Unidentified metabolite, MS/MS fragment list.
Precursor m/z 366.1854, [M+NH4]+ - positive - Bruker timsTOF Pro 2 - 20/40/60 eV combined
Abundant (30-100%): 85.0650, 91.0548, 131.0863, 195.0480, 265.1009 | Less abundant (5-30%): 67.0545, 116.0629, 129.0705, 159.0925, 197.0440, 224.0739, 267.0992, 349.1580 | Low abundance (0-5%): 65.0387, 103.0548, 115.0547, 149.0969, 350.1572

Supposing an [M+NH4]+ ion, M works out to 366.1854 - 18.0338 = 348.1516 Da.
Of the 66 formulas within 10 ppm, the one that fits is C18H24N2O3S (+2.3 ppm, RDBE 8).
With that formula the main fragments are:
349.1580 C18H25N2O3S+, loss of ammonia from the adduct (H3N)
265.1009 C13H17N2O2S+, loss of C5H11NO
195.0480 C10H11O2S+, loss of C8H17N3O
131.0863 C10H11+, loss of C8H17N3O3S
129.0705 C10H9+, loss of C8H19N3O3S
91.0548 C7H7+, loss of C11H21N3O3S; benzyl/tropylium
85.0650 C5H9O+, loss of C13H19N3O2S
The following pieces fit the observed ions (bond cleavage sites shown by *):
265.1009 *N(CCC#N)S(=O)(=O)c1ccc2c(c1)CCCC2
195.0480 *S(=O)(=O)c1ccc2c(c1)CCCC2
131.0863 *c1ccc2c(c1)CCCC2
129.0705 *c1ccc2c(c1)CCCC2
Everything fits N-(2-cyanoethyl)-N-(oxan-4-yl)-5,6,7,8-tetrahydronaphthalene-2-sulfonamide, C18H24N2O3S, SMILES N#CCCN(C1CCOCC1)S(=O)(=O)c1ccc2c(c1)CCCC2.
